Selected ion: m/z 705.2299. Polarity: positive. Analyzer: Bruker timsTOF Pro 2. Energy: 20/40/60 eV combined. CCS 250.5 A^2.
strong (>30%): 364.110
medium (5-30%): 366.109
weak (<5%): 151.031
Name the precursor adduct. [2M+Na]+. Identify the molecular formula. C18H19N3O2S. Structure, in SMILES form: CN(Cc1nccs1)C(=O)NC(c1cc2ccccc2o1)C1CC1. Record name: 1-[(1-benzofuran-2-yl)(cyclopropyl)methyl]-3-methyl-3-[(1,3-thiazol-2-yl)methyl]urea.
